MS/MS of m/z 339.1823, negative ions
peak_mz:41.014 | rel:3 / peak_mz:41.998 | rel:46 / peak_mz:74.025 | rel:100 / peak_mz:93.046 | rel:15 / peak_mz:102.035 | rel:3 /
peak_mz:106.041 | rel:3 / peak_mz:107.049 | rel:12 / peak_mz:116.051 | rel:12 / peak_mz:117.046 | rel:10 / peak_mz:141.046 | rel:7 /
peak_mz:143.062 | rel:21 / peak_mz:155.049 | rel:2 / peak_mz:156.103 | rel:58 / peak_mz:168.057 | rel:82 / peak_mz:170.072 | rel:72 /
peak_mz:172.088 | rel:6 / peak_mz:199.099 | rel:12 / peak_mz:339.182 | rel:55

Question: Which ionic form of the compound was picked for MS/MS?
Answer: [M-H]-
Question: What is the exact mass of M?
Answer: 340.1899
Question: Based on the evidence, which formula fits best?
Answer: C19H24N4O2
Question: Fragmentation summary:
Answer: 170.072 C10H8N3-, 168.057 C10H6N3-, 156.103 C8H14NO2-, 74.025 C2H4NO2-, 41.998 CNO-
Question: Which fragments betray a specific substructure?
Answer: 41.998 = cyanate
Question: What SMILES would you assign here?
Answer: O=C(COC1CCCCC1)N1CCc2[nH]cnc2C1c1cccnc1
Question: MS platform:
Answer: Orbitrap ID-X, MSn scans merged into one pseudo-MS2
Question: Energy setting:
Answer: NCE 20/30/40/60 merged
